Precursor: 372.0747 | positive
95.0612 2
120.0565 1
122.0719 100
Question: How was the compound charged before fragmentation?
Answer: [M+H]+
Question: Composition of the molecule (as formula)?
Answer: C14H12F3N5O2S
Question: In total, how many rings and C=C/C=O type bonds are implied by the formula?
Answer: 10
Question: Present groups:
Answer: nitrile; sulfonamide; benzene ring; trifluoromethyl
Question: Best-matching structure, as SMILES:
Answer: N#Cc1ccc(S(=O)(=O)NC2CCCn3ncnc32)cc1C(F)(F)F
Question: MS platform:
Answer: Bruker timsTOF Pro 2
Question: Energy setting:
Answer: 40 eV
Question: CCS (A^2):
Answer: 181.8
